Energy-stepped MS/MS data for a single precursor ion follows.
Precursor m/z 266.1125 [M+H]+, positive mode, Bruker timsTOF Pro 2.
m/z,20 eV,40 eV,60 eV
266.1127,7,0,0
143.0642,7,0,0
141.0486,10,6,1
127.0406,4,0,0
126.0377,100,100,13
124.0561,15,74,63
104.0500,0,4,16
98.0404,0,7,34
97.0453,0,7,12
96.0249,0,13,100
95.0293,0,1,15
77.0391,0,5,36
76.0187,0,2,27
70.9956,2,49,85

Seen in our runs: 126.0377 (C6H8NS+) tops the low-energy scan, 96.0249 (C5H3FN+) tops the high-energy scan.
Q: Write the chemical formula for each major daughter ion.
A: 126.0377 C6H8NS+; 124.0561 C7H7FN+; 104.0500 C7H6N+; 98.0404 C5H5FN+; 96.0249 C5H3FN+; 95.0293 C6H4F+; 76.0187 C5H2N+
Q: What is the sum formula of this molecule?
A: C13H16FN3S
Q: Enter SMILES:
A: C(C)c1nc(CNC(C)c2cncc(F)c2)cs1
